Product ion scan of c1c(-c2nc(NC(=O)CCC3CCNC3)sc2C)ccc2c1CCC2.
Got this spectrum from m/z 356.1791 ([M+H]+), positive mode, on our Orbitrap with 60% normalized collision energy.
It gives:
82.0652 = 54,
126.0915 = 17,
144.0810 = 5,
155.0857 = 7,
161.0422 = 30,
172.1125 = 6,
189.0738 = 9,
231.0957 = 100
